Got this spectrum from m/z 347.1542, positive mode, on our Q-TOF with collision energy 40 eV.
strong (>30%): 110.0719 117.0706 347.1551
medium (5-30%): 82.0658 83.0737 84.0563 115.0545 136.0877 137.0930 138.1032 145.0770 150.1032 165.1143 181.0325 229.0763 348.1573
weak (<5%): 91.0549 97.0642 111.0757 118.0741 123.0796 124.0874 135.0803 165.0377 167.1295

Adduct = [M+H]+
Formula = C17H22N4O2S
Smiles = Cn1cnnc1C1CCCN(S(=O)(=O)c2ccc3c(c2)CCC3)C1
